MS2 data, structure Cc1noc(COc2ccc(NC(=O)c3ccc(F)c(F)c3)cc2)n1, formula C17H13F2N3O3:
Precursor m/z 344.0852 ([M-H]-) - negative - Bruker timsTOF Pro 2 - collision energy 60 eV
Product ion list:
78.0344 (12) = C5H4N-
106.0290 (36) = C6H4NO-
134.0246 (100) = C7H4NO2-
246.0374 (6) = C13H6F2NO2-
Ion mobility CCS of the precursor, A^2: 208.7
